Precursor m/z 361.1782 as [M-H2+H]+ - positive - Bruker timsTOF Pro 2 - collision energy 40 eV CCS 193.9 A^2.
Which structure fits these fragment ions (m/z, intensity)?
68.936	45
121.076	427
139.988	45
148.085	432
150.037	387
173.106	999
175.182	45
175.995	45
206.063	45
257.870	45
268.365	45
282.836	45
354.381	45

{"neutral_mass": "362.1855", "precursor_ion": "C20H21N6O+", "fragments": "173.106 C11H13N2+; 121.076 C7H9N2+", "formula": "C20H22N6O", "rdbe": "13", "smiles": "Cc1ccc(N2CCC(C(=O)Nc3ccc(-n4nccn4)cc3)CC2)nc1", "name": "1-(5-methylpyridin-2-yl)-N-[4-(2H-1,2,3-triazol-2-yl)phenyl]piperidine-4-carboxamide"}
